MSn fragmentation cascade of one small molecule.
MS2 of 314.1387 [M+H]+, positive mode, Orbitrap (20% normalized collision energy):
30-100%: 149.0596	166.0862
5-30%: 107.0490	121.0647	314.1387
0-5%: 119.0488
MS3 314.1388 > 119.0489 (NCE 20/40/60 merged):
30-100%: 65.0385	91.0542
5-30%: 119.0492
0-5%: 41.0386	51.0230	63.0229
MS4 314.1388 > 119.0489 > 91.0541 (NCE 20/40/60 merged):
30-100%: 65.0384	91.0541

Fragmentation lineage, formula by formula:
C18H20NO4+ -(C10H13NO3)-> C8H7O+ -(CO)-> C7H7+
Neutral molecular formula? C18H19NO4. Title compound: N-[2-(1,3-benzodioxol-5-yl)ethyl]-2-(2-hydroxyethyl)benzamide. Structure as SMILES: O=C(NCCc1ccc2c(c1)OCO2)c1ccccc1CCO.
